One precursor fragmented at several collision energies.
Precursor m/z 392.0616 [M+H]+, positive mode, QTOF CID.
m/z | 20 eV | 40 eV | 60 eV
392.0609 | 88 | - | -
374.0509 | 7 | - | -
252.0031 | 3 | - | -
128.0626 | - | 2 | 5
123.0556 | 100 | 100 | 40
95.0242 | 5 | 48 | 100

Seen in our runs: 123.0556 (C6H7N2O+) tops the low-energy scan, 95.0242 (C4H3N2O+) tops the high-energy scan.
Formula	C17H18BrN3O3
Smiles	CCn1cc(C(=O)N2CC(C(=O)O)C(c3ccc(Br)cc3)C2)cn1
